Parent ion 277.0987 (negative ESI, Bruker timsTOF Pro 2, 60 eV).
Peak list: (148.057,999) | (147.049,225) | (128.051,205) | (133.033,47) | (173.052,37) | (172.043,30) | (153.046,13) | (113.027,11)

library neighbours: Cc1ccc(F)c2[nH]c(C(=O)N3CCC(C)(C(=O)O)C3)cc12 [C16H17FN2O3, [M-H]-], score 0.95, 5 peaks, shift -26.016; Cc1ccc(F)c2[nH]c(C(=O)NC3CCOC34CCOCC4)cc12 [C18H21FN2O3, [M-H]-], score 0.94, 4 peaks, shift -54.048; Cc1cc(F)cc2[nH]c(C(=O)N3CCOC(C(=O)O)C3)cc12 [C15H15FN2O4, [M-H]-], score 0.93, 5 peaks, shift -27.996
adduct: [M-H]-
formula: C14H15FN2O3
fragments: 148.057 C9H7FN-, 147.049 C9H6FN-, 128.051 C9H6N-
smiles: Cc1cc(F)cc2[nH]c(C(=O)NCC(C)C(=O)O)cc12
